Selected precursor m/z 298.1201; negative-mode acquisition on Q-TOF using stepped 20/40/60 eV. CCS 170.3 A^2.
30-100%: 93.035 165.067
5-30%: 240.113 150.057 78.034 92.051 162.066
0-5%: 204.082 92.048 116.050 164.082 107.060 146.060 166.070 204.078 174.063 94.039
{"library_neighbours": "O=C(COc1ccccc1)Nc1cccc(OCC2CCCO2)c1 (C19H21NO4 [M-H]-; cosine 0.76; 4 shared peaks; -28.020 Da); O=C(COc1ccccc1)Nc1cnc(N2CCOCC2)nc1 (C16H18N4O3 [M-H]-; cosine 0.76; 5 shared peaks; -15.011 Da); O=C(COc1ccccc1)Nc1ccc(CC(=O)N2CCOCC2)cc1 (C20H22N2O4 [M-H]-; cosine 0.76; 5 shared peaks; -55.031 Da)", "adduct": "[M-H]-", "neutral_mass": "299.1270", "formula": "C16H17N3O3", "groups": "amide; benzene ring; pyridine", "smiles": "O=C(CNC(=O)COc1ccccc1)NCc1cccnc1"}
